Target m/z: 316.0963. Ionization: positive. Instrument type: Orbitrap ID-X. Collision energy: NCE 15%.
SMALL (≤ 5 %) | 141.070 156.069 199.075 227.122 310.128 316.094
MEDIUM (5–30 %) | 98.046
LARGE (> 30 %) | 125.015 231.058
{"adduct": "[M+H]+", "neutral_mass": "315.0887", "precursor_ion": "C15H15ClN5O+", "fragments": "231.058 C14H12ClO+; 125.015 C7H6Cl+; 98.046 C2H4N5+", "diagnostic_ions": "125.015 = chlorobenzyl", "formula": "C15H14ClN5O", "rdbe": "11", "groups": "aniline nitrogen, benzene ring, aryl chloride", "smiles": "Clc1ccc(COc2ccc(CNc3nn[nH]n3)cc2)cc1", "name": "N-[[4-[(4-chlorophenyl)methoxy]phenyl]methyl]-2H-tetrazol-5-amine"}
